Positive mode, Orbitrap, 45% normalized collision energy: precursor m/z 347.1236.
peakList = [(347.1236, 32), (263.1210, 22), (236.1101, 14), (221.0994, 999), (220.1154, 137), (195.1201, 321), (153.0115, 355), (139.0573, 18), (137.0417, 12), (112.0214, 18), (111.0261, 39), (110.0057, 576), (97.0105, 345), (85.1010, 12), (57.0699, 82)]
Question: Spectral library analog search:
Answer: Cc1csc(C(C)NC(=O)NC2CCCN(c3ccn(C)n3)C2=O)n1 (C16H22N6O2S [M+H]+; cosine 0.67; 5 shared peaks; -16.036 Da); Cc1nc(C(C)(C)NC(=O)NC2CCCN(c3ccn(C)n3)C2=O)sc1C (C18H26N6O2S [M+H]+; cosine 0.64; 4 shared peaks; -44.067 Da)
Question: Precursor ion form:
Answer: [M+H]+
Question: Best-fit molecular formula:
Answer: C18H22N2OS2
Question: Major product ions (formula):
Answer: 221.0994 C13H17OS+, 195.1201 C12H19S+, 153.0115 C6H5N2OS+, 110.0057 C5H4NS+, 97.0105 C5H5S+
Question: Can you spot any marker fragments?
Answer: 57.0699 = butyl cation
Question: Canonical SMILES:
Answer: CC(C)(C)C1CCc2c(C(=O)NN=Cc3cccs3)csc2C1
